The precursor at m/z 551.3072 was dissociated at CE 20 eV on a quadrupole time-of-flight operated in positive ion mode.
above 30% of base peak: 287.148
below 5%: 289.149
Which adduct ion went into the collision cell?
[2M+Na]+
What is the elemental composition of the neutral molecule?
C13H20N4O2
Peak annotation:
287.148 C13H20N4NaO2+
